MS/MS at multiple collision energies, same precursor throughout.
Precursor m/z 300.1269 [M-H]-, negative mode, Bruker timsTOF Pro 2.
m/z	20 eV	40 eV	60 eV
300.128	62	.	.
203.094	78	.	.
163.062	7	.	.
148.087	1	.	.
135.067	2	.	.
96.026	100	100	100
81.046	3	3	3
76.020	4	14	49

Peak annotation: 203.094 C10H11N4O-; 96.026 C5H3FN-; 76.020 C5H2N-
Give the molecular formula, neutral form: C15H16FN5O
Annotation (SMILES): c1(CNC(=O)c2ccncc2F)nnc(C2CC2)n1C1CC1
